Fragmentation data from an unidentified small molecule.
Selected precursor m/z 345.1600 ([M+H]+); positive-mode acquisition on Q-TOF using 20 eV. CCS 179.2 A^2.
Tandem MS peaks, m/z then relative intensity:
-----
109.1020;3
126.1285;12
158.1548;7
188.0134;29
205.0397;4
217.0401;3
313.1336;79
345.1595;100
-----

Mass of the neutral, [M+H]+ basis: 345.1600 - 1.0073 = 344.1527 Da
63 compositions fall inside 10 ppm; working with C14H24N4O4S (+2.6 ppm; RDBE 5).
Fragment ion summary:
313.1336 C13H21N4O3S+, loss of methanol (CH4O)
158.1548 C9H20NO+, loss of C5H5N3O3S
126.1285 C8H16N+, loss of C6H9N3O4S
109.1020 C8H13+, loss of C6H12N4O4S
Substructures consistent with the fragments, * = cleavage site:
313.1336 *CC1(CNC(=O)c2cnn(C)c2S(N)(=O)=O)CCCCC1
158.1548 *NCC1(COC)CCCCC1
126.1285 *CC1(CN*)CCCCC1
109.1020 *CC1(C*)CCCCC1
The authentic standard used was N-{[1-(methoxymethyl)cyclohexyl]methyl}-1-methyl-5-sulfamoyl-1H-pyrazole-4-carboxamide, C14H24N4O4S, SMILES COCC1(CNC(=O)c2cnn(C)c2S(N)(=O)=O)CCCCC1.
